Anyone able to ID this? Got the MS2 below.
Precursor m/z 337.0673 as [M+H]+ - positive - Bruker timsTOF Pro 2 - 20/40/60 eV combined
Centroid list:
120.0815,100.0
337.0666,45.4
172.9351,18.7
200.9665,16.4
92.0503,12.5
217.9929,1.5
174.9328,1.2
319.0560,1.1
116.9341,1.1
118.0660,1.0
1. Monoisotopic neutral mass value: 336.0586
2. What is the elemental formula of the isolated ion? C14H18BrN4O+
3. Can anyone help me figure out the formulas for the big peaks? 200.9665 C6H6BrN2O+; 172.9351 C4H2BrN2O+; 120.0815 C8H10N+; 92.0503 C6H6N+
4. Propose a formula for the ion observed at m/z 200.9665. C6H6BrN2O+
5. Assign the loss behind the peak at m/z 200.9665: C8H12N2
6. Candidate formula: C14H17BrN4O
7. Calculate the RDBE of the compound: 8
8. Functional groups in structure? amide, pyridine, pyrazole, aryl bromide
9. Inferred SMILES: CCn1cc(Br)c(C(=O)NCCc2ncccc2C)n1
